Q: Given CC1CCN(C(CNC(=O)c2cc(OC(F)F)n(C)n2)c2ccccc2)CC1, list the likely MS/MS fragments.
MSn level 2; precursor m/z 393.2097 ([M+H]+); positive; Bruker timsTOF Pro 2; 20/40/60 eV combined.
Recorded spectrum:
(125.036 29) [C5H5N2O2+]
(175.033 100) [C6H5F2N2O2+]
(294.106 58) [C14H14F2N3O2+]
(393.210 31) [C20H27F2N4O2+]
Collision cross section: 196.3
